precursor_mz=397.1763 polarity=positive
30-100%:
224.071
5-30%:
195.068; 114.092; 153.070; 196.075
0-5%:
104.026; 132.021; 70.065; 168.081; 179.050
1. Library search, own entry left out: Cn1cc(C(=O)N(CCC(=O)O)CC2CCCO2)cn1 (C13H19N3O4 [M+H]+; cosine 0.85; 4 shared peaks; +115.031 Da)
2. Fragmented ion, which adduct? [M+H]+
3. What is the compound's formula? C22H24N2O5
4. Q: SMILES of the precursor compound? O=C(O)CCN(CC1CCCO1)C(=O)c1ccc(C(=O)Nc2ccccc2)cc1
5. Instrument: Bruker timsTOF Pro 2
6. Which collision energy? 40 eV
7. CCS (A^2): 204.9
